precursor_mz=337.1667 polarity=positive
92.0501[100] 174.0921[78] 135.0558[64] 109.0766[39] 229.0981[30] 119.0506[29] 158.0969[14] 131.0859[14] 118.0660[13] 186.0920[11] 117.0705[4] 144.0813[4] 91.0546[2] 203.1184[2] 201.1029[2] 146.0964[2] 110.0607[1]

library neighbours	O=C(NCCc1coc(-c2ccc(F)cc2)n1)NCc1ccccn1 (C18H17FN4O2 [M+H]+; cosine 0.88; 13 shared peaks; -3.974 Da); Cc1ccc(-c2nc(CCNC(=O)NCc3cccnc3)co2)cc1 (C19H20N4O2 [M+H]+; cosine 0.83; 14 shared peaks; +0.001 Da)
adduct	[M+H]+
candidate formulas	C19H20N4O2 (+2.4 ppm), C11H21F5N4O2 (+2.8 ppm), C9H21FN10OS (-3.1 ppm), C16H30ClO3P (-8.0 ppm), C17H19F3N4 (+9.6 ppm); 43 CHNOPSFCl formulas within 10 ppm
formula	C19H20N4O2
fragments	229.0981 C13H13N2O2+, 174.0921 C11H12NO+, 135.0558 C7H7N2O+, 109.0766 C6H9N2+, 92.0501 C6H6N+
smiles	Cc1ccc(-c2nc(CCNC(=O)NCc3ccccn3)co2)cc1
instrument	Bruker timsTOF Pro 2
collision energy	40 eV
ccs	177.6
